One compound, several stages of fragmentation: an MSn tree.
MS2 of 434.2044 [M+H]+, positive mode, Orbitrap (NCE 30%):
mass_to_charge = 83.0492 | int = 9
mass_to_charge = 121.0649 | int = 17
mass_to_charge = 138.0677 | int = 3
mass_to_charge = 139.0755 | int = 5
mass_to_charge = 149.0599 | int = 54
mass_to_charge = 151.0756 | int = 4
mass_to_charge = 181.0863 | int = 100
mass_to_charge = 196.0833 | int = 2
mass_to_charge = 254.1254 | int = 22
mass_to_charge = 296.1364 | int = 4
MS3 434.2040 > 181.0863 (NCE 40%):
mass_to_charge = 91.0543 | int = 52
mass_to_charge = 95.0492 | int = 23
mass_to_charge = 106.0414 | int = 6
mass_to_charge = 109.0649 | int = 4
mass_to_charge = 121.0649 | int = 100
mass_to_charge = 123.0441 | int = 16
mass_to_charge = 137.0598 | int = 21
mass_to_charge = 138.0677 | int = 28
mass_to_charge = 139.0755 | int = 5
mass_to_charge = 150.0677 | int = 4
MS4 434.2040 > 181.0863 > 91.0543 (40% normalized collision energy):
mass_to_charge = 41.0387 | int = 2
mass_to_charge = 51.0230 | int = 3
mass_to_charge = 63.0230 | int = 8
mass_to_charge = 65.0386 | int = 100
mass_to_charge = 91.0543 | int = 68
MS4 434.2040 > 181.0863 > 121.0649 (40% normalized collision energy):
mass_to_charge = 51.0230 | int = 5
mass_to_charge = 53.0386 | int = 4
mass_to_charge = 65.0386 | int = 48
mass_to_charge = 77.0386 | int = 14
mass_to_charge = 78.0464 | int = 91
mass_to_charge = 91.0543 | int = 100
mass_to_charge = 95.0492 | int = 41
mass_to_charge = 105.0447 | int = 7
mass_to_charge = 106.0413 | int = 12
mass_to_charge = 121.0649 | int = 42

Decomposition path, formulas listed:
C20H28N5O6+ -(C10H15N5O3)-> C10H13O3+ -(C3H6O3)-> C7H7+
C20H28N5O6+ -(C10H15N5O3)-> C10H13O3+ -(C2H4O2)-> C8H9O+
Formula: C20H27N5O6
Smiles: COCCn1c(NC(CO)c2ccc(OC)c(OC)c2)nc2c1c(=O)n(C)c(=O)n2C
Name: Sdz mks 492
